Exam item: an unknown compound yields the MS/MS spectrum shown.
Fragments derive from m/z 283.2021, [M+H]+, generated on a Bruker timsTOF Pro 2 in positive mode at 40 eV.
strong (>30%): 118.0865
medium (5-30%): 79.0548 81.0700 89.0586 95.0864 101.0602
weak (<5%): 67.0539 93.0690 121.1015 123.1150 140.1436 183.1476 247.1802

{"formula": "C15H26N2O3", "smiles": "C1OCCOC1CNC(=O)NCCC1CC2CCC1C2", "name": "3-(2-{bicyclo[2.2.1]heptan-2-yl}ethyl)-1-[(1,4-dioxan-2-yl)methyl]urea"}
